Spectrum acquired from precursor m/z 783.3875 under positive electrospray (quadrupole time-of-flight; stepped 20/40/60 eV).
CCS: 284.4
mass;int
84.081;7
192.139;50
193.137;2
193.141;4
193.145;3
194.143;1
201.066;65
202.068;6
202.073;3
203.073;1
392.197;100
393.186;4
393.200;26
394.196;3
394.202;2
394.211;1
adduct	[2M+H]+
formula	C23H25N3O3
smiles	Cc1ccc(OC2CCN(C(=O)CCc3nc4ccccc4c(=O)[nH]3)CC2)cc1
name	2-{3-[4-(4-methylphenoxy)piperidin-1-yl]-3-oxopropyl}-3,4-dihydroquinazolin-4-one
